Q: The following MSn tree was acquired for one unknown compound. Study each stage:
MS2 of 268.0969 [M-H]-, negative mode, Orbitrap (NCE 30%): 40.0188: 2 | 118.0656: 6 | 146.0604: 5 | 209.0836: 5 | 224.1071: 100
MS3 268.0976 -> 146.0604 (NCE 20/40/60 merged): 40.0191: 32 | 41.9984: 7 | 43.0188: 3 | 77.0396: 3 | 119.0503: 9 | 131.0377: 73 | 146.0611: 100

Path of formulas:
C16H14NO3- -(C7H6O2)-> C9H8NO-
Formula: C16H15NO3
Smiles: CC(NC(=O)c1ccccc1C(=O)O)c1ccccc1
